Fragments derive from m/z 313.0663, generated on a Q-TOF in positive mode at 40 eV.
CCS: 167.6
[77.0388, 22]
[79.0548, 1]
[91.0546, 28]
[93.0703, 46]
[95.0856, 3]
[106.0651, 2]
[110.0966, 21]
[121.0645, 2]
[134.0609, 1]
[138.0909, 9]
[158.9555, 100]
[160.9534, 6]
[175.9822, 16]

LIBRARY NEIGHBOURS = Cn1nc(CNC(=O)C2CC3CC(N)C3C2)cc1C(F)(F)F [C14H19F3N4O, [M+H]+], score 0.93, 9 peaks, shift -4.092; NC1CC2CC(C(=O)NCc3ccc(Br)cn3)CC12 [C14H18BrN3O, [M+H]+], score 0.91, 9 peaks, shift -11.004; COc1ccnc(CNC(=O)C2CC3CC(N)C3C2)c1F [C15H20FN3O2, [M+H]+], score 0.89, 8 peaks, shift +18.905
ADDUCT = [M+H]+
FORMULA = C12H17BrN4O
FRAGMENTS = 158.9555 C4H4BrN2+, 93.0703 C7H9+, 91.0546 C7H7+
RDBE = 6
SMILES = NC1CC2CC(C(=O)NCc3[nH]ncc3Br)CC12
NAME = rac-(1R,5R,6S)-6-amino-N-[(4-bromo-1H-pyrazol-5-yl)methyl]bicyclo[3.2.0]heptane-3-carboxamide
